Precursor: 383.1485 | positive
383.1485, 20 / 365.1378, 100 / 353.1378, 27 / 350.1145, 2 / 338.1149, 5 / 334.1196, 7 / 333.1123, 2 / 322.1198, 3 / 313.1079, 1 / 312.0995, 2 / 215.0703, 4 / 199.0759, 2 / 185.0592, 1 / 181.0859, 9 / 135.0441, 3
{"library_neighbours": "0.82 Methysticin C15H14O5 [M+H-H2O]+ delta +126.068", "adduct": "[M+H-2H2O]+", "neutral_mass": "418.1628", "formula": "C22H26O8", "rdbe": "10", "class": "Lignans, neolignans and related compounds > Aryltetralin lignans", "name": "Picropodophyllol", "smiles": "C(O)C1C(O)c2cc3c(cc2C(c2cc(OC)c(OC)c(OC)c2)C1CO)OCO3", "instrument": "Orbitrap ID-X", "collision_energy": "NCE 15"}
